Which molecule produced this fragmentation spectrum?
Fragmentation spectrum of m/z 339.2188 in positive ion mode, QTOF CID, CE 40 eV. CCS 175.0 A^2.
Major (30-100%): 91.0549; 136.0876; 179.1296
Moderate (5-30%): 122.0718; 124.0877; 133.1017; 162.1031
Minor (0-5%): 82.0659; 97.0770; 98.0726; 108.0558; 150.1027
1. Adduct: [M+H]+
2. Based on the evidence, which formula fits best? C20H26N4O
3. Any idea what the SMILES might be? c1(N2CCCN(C(=O)C(CCC)c3ccccc3)CC2)cccnn1
